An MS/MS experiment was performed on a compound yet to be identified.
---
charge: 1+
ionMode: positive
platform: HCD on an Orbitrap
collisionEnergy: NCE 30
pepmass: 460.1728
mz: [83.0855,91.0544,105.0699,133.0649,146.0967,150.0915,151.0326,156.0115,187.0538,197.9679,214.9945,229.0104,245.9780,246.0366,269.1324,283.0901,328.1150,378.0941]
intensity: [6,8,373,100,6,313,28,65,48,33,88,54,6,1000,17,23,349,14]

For [M+H]+ the neutral molecule weighs 460.1728 - 1.0073 = 459.1655.
5 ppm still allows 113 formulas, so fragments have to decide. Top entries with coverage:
C21H23F2N7OS +0.5 ppm, 98%
C23H29N3O3S2 +1.1 ppm, 99%
C20H25ClF3N5O2 +1.4 ppm, 99%
C19H25F3N5O3P +1.8 ppm, 99%
Candidate C23H29N3O3S2 preferred (+1.1 ppm, RDBE 11); candidates such as C20H25ClF3N5O2 achieve the same coverage only with more heteroatom kinds.
Key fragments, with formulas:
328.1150 C14H22N3O2S2+, loss of C9H8O
246.0366 C8H12N3O2S2+, loss of C15H18O
214.9945 C7H7N2O2S2+, loss of C16H23NO
197.9679 C7H4NO2S2+, loss of C16H26N2O
187.0538 C7H11N2O2S+, loss of C16H19NOS
156.0115 C6H6NO2S+, loss of C17H24N2OS
150.0915 C9H12NO+, loss of C14H18N2O2S2
133.0649 C9H9O+, loss of C14H21N3O2S2
105.0699 C8H9+, loss of C15H21N3O3S2
Fragment-to-structure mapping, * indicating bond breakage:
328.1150 *NC(=S)Nc1ccc(S(=O)(=O)N(C)C2CCCCC2)cc1
246.0366 *NC(=S)Nc1ccc(S(=O)(=O)N(*)C)cc1
214.9945 *NC(=S)Nc1ccc(S(*)(=O)=O)cc1
197.9679 *C(=S)Nc1ccc(S(*)(=O)=O)cc1
Everything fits CN(C1CCCCC1)S(=O)(=O)c1ccc(NC(=S)NC(=O)CCc2ccccc2)cc1, a C23H29N3O3S2 molecule.
